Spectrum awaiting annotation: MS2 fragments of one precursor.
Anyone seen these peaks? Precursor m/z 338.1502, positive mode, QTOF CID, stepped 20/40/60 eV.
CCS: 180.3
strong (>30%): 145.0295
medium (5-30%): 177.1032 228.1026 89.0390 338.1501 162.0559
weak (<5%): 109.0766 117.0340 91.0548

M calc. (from [M+H]+): 338.1502 - 1.0073 = 337.1429 Da
A 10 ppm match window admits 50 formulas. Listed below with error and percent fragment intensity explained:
C19H19N3O3 +0.8 ppm, 100%
C16H20FN3O4 -2.6 ppm, 100%
C14H20ClN7O +3.4 ppm, 100%
Tied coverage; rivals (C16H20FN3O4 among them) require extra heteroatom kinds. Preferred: C19H19N3O3, +0.8 ppm, RDBE 12.
Consistent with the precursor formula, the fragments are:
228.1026 C14H14NO2+, loss of C5H6N2O
177.1032 C10H13N2O+, loss of C9H7NO2
162.0559 C9H8NO2+, loss of C10H12N2O
145.0295 C9H5O2+, loss of C10H15N3O
89.0390 C7H5+, loss of C12H15N3O3
Cleaved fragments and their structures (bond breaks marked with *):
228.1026 *C1(NC(=O)c2coc3ccccc23)CCCC1
177.1032 *C1(c2noc(C3CC3)n2)CCCC1
162.0559 *NC(=O)c1coc2ccccc12
145.0295 *C(=O)c1coc2ccccc12
Annotation: o1cc(C(=O)NC2(c3noc(C4CC4)n3)CCCC2)c2ccccc12, C19H19N3O3
